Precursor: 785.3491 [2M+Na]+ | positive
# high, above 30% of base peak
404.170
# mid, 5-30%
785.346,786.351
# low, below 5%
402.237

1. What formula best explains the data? C20H23N5O3
2. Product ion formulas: 404.170 C20H23N5NaO3+
3. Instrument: Bruker timsTOF Pro 2
4. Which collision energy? 20 eV
5. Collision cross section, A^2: 280.4
